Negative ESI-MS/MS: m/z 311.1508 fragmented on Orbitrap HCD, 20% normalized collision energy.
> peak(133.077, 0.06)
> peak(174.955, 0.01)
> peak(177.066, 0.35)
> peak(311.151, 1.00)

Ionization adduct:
[M-H]-
Proposed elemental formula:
C17H20N4O2
Give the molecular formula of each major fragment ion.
177.066 C9H9N2O2-, 133.077 C8H9N2-
Annotated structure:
CNC(=O)c1cccc(C(=O)N2CCCCC2c2ccn[nH]2)c1
